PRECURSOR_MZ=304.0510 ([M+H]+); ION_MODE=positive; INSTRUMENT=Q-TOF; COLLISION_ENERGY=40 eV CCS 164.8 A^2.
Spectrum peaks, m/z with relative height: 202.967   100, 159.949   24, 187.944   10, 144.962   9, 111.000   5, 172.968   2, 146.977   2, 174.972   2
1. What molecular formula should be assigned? C13H15Cl2NO3
2. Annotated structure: Clc1cc(C(=O)N2CCCOCC2)c(OC)cc1Cl
